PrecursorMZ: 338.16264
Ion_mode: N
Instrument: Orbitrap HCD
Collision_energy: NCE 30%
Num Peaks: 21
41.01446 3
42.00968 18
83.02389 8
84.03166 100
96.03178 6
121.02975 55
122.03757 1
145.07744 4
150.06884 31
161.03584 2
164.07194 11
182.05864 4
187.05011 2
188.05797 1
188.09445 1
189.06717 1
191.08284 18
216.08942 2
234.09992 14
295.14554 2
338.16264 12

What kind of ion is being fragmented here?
[M-H]-
What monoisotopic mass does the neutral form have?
339.1695
Which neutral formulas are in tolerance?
C10H23ClFN9O (+0.3 ppm), C18H21N5O2 (+1.2 ppm), C17H26ClN3O2 (-4.2 ppm), C13H21F4N5O (+5.0 ppm); 17 CHNOPSFCl formulas within 5 ppm
Determine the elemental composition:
C18H21N5O2
Which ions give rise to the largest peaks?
234.09992 C10H12N5O2-; 150.06884 C9H10O2-; 84.03166 CH2N5-
Q: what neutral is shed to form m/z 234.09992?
C8H8
Enter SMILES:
CCOc1cccc(CNc2nn[nH]n2)c1OCc1ccc(C)cc1
